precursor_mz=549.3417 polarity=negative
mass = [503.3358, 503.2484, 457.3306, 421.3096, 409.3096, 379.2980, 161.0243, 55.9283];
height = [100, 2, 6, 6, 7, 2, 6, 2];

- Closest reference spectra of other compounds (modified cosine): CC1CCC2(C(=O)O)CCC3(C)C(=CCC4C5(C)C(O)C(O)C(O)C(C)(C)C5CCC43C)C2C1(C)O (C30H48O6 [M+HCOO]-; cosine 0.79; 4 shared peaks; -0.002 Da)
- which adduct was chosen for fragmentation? [M+HCOO]-
- Neutral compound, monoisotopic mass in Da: 504.3451
- Formulas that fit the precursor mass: C23H45FN6O5 (-0.1 ppm), C30H48O6 (-3.2 ppm), C23H48N6O4S (-4.5 ppm); 38 CHNOPSFCl formulas within 5 ppm
- Which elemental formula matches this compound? C30H48O6
- NP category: Terpenoids; Triterpenoids; Oleanane triterpenoids
- Structure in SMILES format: C1C=C2C3C(O)C(C)(C)CCC3(C(=O)O)CCC2(C)C2(C)CCC3C(C)(CO)C(O)C(O)CC3(C)C12
- Which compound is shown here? arjungenin
- Has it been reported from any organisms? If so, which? Vochysia divergens, Terminalia engleri, Terminalia chebula and 10 more
- MS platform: Orbitrap ID-X
- Which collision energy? stepped or merged NCE 15/20/60
